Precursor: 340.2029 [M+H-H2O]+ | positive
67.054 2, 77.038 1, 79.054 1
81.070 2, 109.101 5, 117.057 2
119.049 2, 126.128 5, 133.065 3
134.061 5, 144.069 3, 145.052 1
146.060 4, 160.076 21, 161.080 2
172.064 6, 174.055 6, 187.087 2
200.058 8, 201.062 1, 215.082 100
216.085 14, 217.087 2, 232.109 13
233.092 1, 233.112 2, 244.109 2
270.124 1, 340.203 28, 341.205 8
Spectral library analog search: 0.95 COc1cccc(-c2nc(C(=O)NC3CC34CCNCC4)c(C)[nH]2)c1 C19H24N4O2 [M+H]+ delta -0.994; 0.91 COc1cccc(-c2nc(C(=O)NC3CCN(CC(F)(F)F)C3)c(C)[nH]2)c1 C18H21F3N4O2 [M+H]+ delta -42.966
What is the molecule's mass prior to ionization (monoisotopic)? 357.2052
Formula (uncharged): C20H27N3O3
Determine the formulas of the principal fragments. 232.109 C12H14N3O2+; 215.082 C12H11N2O2+; 200.058 C11H8N2O2+
Output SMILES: [nH]1c(-c2cccc(OC)c2)nc(C(=O)NCC2(C(O)C(C)C)CC2)c1C
What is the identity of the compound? N-{[1-(1-hydroxy-2-methylpropyl)cyclopropyl]methyl}-2-(3-methoxyphenyl)-5-methyl-1H-imidazole-4-carboxamide
MS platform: Bruker timsTOF Pro 2
Energy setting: 20/40/60 eV combined
Collision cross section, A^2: 190.4
